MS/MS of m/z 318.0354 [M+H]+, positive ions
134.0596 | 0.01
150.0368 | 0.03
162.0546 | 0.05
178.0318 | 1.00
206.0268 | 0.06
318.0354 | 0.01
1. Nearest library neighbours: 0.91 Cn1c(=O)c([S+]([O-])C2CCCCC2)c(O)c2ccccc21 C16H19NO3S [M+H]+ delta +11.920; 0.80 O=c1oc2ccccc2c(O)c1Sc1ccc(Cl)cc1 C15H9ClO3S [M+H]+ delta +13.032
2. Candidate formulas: C14H6ClF2N5 (+0.5 ppm), C9H12ClN7S2 (-0.9 ppm), C16H12ClNO2S (+1.2 ppm), C7H12ClF4NO6 (-2.5 ppm), C11H13Cl2N5S (+3.9 ppm); 35 CHNOPSFCl formulas within 5 ppm
3. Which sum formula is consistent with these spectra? C16H12ClNO2S
4. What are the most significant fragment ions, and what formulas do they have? 206.0268 C10H8NO2S+, 178.0318 C9H8NOS+, 162.0546 C9H8NO2+, 150.0368 C8H8NS+
5. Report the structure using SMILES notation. Cn1c(=O)c(Sc2ccc(Cl)cc2)c(O)c2ccccc21
6. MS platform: Orbitrap ID-X
7. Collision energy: NCE 45
